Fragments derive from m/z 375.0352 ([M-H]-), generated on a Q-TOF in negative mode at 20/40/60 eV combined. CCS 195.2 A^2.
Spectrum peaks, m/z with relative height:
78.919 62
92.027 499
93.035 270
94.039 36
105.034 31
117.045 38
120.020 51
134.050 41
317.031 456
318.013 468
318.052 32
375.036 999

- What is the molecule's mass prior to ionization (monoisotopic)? 376.0423
- Report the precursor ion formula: C17H16BrN2O3-
- For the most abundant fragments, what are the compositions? 318.013 C15H13BrNO2-, 317.031 C15H14BrN2O-, 93.035 C6H5O-, 92.027 C6H4O-, 78.919 Br-
- Composition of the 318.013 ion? C15H13BrNO2-
- Which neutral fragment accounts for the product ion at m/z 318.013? C2H3NO
- Structurally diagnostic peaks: 78.919 = bromide
- What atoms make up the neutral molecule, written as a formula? C17H17BrN2O3
- how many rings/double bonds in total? 10
- Substructures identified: amide, benzene ring, aryl bromide
- Give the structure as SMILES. CC(NC(=O)c1ccc(OCC(N)=O)cc1)c1ccc(Br)cc1
